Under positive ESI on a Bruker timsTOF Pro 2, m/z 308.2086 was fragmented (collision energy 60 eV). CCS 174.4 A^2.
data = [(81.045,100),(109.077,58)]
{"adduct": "[M+H]+", "formula": "C15H25N5O2", "smiles": "CCn1cc(CN2CCN(C(=O)N3CCOCC3)CC2)cn1", "name": "4-{4-[(1-ethyl-1H-pyrazol-4-yl)methyl]piperazine-1-carbonyl}morpholine"}
